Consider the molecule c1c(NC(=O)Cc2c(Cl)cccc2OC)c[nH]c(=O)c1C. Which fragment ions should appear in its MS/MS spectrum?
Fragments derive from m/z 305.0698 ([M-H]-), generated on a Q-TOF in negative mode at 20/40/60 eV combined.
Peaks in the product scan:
s >30%	149.037	273.045	305.071
m 5-30%	122.049	140.003	225.067	254.070	269.094
Collision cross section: 162.7
